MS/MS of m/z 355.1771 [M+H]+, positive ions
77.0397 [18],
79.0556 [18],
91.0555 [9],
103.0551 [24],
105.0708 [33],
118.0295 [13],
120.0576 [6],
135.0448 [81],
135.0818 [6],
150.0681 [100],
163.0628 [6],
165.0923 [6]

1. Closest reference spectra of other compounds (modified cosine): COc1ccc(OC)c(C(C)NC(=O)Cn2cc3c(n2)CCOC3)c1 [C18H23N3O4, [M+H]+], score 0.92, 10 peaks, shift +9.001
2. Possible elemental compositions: C19H22N4O3 (+1.8 ppm), C11H27ClN8OS (-5.3 ppm), C14H22F4N4O2 (+5.5 ppm), C12H27N4O6P (+8.5 ppm); 53 CHNOPSFCl formulas within 10 ppm
3. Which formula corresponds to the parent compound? C19H22N4O3
4. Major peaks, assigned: 165.0923 C10H13O2+, 135.0448 C8H7O2+, 120.0576 C6H6N3+, 105.0708 C8H9+, 103.0551 C8H7+, 91.0555 C7H7+, 79.0556 C6H7+, 77.0397 C6H5+
5. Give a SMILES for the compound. CCn1nnc2cc(C(=O)NC(C)c3cc(OC)ccc3OC)ccc21
6. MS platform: Bruker timsTOF Pro 2
7. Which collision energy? 60 eV
8. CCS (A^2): 267.0
